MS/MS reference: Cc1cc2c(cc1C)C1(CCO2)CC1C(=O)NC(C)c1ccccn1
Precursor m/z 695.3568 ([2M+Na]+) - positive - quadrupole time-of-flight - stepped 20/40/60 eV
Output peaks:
145.075 (14, C9H9N2+), 186.172 (2), 359.174 (100, C21H24N2NaO2+)
